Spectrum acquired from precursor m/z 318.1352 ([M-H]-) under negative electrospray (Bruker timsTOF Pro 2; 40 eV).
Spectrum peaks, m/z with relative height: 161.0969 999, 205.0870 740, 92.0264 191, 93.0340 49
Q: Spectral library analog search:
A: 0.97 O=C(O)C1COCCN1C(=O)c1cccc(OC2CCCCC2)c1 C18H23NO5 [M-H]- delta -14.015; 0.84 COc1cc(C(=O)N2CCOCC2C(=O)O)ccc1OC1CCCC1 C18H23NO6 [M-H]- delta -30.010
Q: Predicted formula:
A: C17H21NO5
Q: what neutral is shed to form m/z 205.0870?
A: C5H7NO2
Q: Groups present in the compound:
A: carboxylic acid; amide; benzene ring; morpholine
Q: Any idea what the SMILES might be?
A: O=C(c1cccc(OC2CCCC2)c1)N1CCOCC1C(=O)O
Q: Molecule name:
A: 4-[3-(cyclopentyloxy)benzoyl]morpholine-3-carboxylic acid
